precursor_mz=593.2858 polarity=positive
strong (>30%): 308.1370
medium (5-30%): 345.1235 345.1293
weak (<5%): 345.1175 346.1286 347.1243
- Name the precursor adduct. [2M+Na]+
- What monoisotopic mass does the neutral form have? 285.1477
- What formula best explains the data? C16H19N3O2
- Which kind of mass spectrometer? Bruker timsTOF Pro 2
- Collision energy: 20 eV
- Collision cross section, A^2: 242.8
